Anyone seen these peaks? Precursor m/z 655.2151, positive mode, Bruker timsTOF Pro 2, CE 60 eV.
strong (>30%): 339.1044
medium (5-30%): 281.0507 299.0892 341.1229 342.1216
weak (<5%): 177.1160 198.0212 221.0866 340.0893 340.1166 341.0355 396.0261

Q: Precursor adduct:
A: [2M+Na]+
Q: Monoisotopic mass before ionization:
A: 316.1136
Q: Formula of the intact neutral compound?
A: C16H14F2N4O
Q: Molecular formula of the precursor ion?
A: C32H28F4N8NaO2+
Q: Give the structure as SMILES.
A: c1cnc(CN(C)C(=O)c2ccc3ccccc3n2)n1C(F)F
